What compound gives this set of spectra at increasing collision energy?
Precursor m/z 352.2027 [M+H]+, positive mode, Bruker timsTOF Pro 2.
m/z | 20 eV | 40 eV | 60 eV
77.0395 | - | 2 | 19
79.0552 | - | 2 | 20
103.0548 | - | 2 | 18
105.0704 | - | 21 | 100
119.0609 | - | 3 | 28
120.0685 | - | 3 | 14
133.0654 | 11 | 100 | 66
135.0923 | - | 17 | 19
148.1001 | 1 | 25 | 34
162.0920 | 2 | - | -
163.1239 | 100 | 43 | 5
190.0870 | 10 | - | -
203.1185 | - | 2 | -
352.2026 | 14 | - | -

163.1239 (C10H15N2+) dominates at low energy and 105.0704 (C8H9+) at high energy.
Formula	C21H25N3O2
Smiles	Cc1cc(C)cc(C(=O)NCC(=O)N2CCCN(C)c3ccccc32)c1
